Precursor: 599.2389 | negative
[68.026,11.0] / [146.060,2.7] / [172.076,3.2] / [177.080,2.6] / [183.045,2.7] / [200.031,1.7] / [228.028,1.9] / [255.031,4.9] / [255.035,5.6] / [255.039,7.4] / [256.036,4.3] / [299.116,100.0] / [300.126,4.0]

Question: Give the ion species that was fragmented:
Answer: [2M-H]-
Question: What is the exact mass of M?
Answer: 300.1222
Question: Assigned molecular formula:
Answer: C15H16N4O3
Question: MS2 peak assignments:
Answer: 299.116 C15H15N4O3-; 172.076 C11H10NO-; 68.026 C2H2N3-
Question: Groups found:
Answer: carboxylic acid, amide, benzene ring, pyrrolidine
Question: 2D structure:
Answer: O=C(O)c1cccc(C(=O)N2CCCC2Cn2cncn2)c1
Question: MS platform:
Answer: Bruker timsTOF Pro 2
Question: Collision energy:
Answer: stepped 20/40/60 eV
Question: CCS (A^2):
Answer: 240.8
